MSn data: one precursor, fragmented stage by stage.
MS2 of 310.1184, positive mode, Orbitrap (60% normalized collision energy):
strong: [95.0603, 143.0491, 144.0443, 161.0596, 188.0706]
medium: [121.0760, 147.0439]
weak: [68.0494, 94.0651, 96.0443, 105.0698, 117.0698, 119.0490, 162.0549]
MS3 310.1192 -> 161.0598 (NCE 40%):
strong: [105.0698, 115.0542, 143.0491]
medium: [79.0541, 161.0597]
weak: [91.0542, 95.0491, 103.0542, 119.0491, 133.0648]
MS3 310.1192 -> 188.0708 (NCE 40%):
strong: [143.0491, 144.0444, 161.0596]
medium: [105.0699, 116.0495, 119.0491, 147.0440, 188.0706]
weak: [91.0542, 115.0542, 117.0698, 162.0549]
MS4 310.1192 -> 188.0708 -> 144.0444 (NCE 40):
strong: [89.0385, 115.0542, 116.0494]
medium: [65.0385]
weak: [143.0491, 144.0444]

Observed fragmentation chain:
C17H16N3O3+ -(C6H6N2O)-> C11H10NO2+ -(C2H4O)-> C9H6NO+
Which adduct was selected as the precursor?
[M+H]+
What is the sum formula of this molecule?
C17H15N3O3
Putative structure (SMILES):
Cc1ccc2c(c1)C(=O)N(C(C)C(=O)Nc1cccnc1)C2=O
